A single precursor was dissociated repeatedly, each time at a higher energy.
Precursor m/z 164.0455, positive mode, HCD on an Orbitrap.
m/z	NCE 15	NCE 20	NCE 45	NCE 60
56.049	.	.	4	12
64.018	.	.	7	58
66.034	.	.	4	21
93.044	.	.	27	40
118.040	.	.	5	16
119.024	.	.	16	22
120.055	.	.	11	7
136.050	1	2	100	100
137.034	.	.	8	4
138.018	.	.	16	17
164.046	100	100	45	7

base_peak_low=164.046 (C7H6N3O2+); base_peak_high=136.050 (C6H6N3O+)
Identify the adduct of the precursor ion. [M+H]+. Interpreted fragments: 136.050 C6H6N3O+; 120.055 C6H6N3+; 118.040 C6H4N3+. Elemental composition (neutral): C7H5N3O2. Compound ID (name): [1,2,4]triazolo[4,3-a]pyridine-6-carboxylic acid. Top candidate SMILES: O=C(O)c1ccc2nncn2c1.
